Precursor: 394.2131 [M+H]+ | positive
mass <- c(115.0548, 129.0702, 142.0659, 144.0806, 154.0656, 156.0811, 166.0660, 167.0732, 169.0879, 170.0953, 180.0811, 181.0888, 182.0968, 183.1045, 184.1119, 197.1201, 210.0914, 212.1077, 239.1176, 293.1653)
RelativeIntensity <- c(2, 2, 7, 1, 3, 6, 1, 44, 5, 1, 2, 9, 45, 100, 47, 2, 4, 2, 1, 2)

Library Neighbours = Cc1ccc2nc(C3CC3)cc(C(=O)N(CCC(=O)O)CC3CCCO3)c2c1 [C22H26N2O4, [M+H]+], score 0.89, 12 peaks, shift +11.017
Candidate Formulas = C23H27N3O3 (+1.5 ppm), C15H28F5N3O3 (+1.9 ppm), C11H27F4N9S (+3.0 ppm); 61 CHNOPSFCl formulas within 10 ppm
Formula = C23H27N3O3
Fragments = 210.0914 C14H12NO+, 184.1119 C13H14N+, 183.1045 C13H13N+, 182.0968 C13H12N+, 181.0888 C13H11N+, 167.0732 C12H9N+, 156.0811 C11H10N+, 142.0659 C10H8N+
Groups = amide, carbamate, benzene ring, pyridine, piperidine
Smiles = Cc1ccc2nc(C3CC3)cc(C(=O)N3CCC(C4(C)COC(=O)N4)CC3)c2c1
Instrument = Bruker timsTOF Pro 2
Collision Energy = 60 eV
Ccs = 197.1
